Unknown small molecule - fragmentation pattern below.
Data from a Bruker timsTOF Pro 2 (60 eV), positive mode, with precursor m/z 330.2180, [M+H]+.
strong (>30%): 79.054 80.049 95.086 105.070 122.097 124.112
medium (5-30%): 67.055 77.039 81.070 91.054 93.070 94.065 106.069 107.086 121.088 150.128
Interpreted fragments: 150.128 C10H16N+, 124.112 C8H14N+, 122.097 C8H12N+, 105.070 C8H9+, 95.086 C7H11+, 94.065 C6H8N+, 80.049 C5H6N+, 79.054 C6H7+
If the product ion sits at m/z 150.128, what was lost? C9H12N2O2
Which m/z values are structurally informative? 77.039 = phenyl
Identify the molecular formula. C19H27N3O2
Double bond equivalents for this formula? 8
Functional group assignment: amide; secondary amine; benzene ring; pyrrolidine
Structure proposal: CC(=O)N1CC2CCCC(NC(C)C(=O)Nc3ccccc3)C2C1
Record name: 2-[(2-acetyl-octahydro-1H-isoindol-4-yl)amino]-N-phenylpropanamide
